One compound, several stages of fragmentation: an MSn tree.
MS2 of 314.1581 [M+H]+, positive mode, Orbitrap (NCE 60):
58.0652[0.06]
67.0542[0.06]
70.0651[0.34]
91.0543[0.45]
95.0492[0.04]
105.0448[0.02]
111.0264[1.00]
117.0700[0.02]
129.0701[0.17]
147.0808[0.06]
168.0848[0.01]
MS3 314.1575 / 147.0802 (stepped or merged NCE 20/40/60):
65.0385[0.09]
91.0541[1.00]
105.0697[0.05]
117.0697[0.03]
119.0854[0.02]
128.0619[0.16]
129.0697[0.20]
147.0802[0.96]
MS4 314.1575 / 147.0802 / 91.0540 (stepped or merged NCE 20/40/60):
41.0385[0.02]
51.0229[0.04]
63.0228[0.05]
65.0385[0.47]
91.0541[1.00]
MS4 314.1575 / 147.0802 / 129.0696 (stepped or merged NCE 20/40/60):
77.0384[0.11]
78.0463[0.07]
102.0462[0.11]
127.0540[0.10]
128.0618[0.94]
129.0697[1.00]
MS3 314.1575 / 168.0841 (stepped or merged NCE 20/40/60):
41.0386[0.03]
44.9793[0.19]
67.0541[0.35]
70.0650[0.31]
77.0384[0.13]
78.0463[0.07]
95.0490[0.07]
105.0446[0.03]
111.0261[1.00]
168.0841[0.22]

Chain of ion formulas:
C19H24NOS+, minus C9H13NS gives C10H11O+, minus C3H4O gives C7H7+
C19H24NOS+, minus C9H13NS gives C10H11O+, minus H2O gives C10H9+
C19H24NOS+, minus C10H10O gives C9H14NS+
Question: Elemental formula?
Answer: C19H23NOS
Question: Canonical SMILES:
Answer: C1CC1N(CCc1cccs1)C(=O)CCCc1ccccc1
